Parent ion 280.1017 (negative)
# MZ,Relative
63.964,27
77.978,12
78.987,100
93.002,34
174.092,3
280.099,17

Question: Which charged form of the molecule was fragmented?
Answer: [M-H]-
Question: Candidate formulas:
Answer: C12H13F2N5O (+0.6 ppm), C14H19NO3S (+1.5 ppm), C14H16FNO4 (+9.4 ppm); 20 CHNOPSFCl formulas within 10 ppm
Question: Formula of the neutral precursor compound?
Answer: C14H19NO3S
Question: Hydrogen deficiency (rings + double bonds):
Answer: 6
Question: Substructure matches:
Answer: amide; sulfone; benzene ring
Question: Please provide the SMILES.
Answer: CS(=O)(=O)CCNC(=O)c1ccc2c(c1)CCCC2
Question: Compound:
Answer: N-(2-methanesulfonylethyl)-5,6,7,8-tetrahydronaphthalene-2-carboxamide
Question: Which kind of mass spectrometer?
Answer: Bruker timsTOF Pro 2
Question: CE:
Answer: stepped 20/40/60 eV
Question: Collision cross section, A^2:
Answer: 171.5
